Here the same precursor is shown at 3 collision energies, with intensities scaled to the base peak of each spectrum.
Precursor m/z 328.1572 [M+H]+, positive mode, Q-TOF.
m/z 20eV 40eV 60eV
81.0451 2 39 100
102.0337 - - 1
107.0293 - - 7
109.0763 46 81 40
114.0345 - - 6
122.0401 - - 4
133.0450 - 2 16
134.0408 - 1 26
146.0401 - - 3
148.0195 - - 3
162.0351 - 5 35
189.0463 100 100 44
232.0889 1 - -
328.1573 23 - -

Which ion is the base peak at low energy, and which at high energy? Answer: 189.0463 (C10H6FN2O+) and 81.0451 (C4H5N2+), respectively.
fragments: 189.0463 C10H6FN2O+; 109.0763 C6H9N2+; 81.0451 C4H5N2+
formula: C17H18FN5O
smiles: CCn1cc(CN(C)C(=O)c2c[nH]nc2-c2ccccc2F)cn1
name: N-[(1-ethyl-1H-pyrazol-4-yl)methyl]-3-(2-fluorophenyl)-N-methyl-1H-pyrazole-4-carboxamide
